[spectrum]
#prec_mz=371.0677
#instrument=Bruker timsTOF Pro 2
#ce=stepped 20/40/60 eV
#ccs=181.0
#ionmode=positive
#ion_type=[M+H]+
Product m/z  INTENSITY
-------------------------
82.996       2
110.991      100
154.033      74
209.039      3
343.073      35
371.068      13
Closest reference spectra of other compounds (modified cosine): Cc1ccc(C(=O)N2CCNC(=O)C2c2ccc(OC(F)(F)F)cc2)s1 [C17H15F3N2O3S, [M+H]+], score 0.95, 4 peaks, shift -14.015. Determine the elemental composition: C16H13F3N2O3S. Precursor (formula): C16H14F3N2O3S+. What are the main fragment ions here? 343.073 C15H14F3N2O2S+. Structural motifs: amide, lactam, benzene ring, piperazine, thiophene, trifluoromethyl. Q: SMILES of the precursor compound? O=C1NCCN(C(=O)c2cccs2)C1c1ccc(OC(F)(F)F)cc1.
